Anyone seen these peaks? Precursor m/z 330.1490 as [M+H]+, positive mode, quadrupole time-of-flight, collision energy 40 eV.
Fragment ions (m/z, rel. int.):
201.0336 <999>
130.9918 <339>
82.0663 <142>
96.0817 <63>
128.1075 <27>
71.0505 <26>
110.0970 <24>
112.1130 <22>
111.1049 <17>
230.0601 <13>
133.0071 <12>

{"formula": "C14H23N3O4S", "groups": "alcohol; sulfonamide; piperidine; pyrazole", "smiles": "CCC1(O)CCN(S(=O)(=O)c2cnn(C3CCOC3)c2)CC1", "name": "4-ethyl-1-{[1-(oxolan-3-yl)-1H-pyrazol-4-yl]sulfonyl}piperidin-4-ol"}
